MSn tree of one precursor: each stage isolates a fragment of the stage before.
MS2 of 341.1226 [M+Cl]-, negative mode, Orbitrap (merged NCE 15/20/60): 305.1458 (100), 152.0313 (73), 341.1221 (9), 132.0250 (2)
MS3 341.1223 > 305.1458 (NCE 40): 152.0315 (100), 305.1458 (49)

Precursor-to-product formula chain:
C17H20ClF2N2O- -(ClH)-> C17H19F2N2O-
Formula	C17H20F2N2O
Smiles	CC1(C)CCC(NC(=O)c2cc3c(F)cc(F)cc3[nH]2)CC1
